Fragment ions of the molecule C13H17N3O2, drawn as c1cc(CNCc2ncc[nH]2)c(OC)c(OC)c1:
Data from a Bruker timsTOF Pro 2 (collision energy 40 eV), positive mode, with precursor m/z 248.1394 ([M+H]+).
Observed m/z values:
77.0391 2 "C6H5+"
91.0546 27 "C7H7+"
135.0447 32 "C8H7O2+"
136.0525 100
151.0761 5 "C9H11O2+"
Collision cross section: 220.0
